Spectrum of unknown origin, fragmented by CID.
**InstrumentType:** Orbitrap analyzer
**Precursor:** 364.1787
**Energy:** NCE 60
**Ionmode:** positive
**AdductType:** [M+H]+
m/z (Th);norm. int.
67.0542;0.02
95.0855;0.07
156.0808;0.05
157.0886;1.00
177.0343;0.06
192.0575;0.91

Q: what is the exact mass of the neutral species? 363.1714. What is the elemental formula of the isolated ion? C19H27ClN3O2+. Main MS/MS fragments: 192.0575 C11H11ClN+, 157.0886 C11H11N+, 156.0808 C11H10N+, 95.0855 C7H11+. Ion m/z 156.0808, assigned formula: C11H10N+. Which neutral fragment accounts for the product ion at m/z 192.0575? C8H16N2O2. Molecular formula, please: C19H26ClN3O2. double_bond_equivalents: 8. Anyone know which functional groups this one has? alcohol, urea, benzene ring, indole, aryl chloride. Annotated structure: Cn1cc(CCNC(=O)NC2CCC(CO)CC2)c2ccc(Cl)cc21.
